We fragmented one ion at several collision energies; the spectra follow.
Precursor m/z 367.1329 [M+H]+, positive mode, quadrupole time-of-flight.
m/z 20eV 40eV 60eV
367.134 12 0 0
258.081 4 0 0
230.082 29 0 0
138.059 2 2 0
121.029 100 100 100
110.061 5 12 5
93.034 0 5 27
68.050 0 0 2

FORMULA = C17H22N2O5S
NAME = 4-[(3,5-dimethyl-1,2-oxazol-4-yl)methoxy]-N-(3-methanesulfonylpropyl)benzamide
SMILES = Cc1noc(C)c1COc1ccc(C(=O)NCCCS(C)(=O)=O)cc1
